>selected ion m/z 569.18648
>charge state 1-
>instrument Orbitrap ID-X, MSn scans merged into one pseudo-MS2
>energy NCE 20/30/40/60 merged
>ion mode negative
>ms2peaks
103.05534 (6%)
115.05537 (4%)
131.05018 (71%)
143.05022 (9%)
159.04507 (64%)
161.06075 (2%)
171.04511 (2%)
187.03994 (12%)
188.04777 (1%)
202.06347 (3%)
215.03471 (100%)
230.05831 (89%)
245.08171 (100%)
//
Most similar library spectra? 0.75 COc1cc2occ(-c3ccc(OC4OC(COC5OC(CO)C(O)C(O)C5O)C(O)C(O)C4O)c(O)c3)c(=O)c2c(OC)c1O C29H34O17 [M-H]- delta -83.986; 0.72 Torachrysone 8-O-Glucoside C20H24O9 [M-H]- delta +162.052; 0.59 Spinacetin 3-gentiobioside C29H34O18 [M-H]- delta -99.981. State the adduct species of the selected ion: [M-H]-. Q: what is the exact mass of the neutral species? 570.1949. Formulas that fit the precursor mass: C19H30F3N8O7P (+1.8 ppm), C20H39ClO16 (+1.9 ppm), C26H34O14 (-1.9 ppm); 319 CHNOPSFCl formulas within 5 ppm. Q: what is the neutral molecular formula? C26H34O14. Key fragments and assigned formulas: 245.08171 C14H13O4-, 230.05831 C13H10O4-. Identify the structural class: Organooxygen compounds. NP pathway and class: Polyketides; Naphthalenes; Naphthalenes and derivatives. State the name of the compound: Torachrysone gentiobioside. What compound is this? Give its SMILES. COc1cc(OC2OC(COC3OC(CO)C(O)C(O)C3O)C(O)C(O)C2O)c2c(O)c(C(C)=O)c(C)cc2c1. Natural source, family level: Fabaceae.
